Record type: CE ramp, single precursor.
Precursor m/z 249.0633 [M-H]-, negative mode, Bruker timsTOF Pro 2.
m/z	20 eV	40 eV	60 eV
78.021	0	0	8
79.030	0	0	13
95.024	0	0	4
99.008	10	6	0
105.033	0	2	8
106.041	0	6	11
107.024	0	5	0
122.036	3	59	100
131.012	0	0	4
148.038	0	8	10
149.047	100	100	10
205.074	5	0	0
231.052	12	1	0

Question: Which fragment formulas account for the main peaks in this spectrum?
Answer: 231.052 C10H7N4O3-; 149.047 C6H5N4O-; 106.041 C5H4N3-; 99.008 C4H3O3-
Question: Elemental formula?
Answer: C10H10N4O4
Question: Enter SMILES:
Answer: O=C(O)CCC(=O)Nc1ccc2[nH]c(=O)[nH]c2n1
